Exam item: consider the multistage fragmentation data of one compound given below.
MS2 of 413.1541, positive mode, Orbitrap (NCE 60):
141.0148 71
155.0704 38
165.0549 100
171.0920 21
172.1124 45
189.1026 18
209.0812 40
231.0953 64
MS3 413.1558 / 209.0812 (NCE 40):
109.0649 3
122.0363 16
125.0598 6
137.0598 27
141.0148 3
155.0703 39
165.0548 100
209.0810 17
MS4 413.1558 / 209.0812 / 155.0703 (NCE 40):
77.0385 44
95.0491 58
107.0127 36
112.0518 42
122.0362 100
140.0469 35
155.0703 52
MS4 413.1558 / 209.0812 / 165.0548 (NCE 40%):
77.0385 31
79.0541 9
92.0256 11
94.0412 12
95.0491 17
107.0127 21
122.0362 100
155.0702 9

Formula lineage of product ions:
C22H25N2O4S+, minus C11H12N2S gives C11H13O4+, minus C3H2O gives C8H11O3+
C22H25N2O4S+, minus C11H12N2S gives C11H13O4+, minus C2H4O gives C9H9O3+
Adduct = [M+H]+
Formula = C22H24N2O4S
Smiles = COc1cc(OC)cc(C(=O)OCCSc2nc(C)c3cc(C)c(C)cc3n2)c1
